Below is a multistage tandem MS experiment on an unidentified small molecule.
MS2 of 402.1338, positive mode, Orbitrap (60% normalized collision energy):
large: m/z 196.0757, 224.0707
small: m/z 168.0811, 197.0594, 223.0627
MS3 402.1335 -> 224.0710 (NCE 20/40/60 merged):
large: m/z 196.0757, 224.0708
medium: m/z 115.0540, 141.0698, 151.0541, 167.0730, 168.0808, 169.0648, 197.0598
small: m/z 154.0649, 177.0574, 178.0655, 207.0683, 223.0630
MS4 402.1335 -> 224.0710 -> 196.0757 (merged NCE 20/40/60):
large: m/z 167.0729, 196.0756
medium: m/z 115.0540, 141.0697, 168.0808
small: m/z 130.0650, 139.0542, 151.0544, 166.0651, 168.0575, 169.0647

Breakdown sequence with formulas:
C24H20NO5+ -(C10H10O3)-> C14H10NO2+ -(CO)-> C13H10NO+
1. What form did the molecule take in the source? [M+H]+
2. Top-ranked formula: C24H19NO5
3. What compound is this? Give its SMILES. CC(=O)Oc1ccc(C2(c3ccc(OC(C)=O)cc3)C(=O)Nc3ccccc32)cc1
4. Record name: Oxyphenisatin acetate
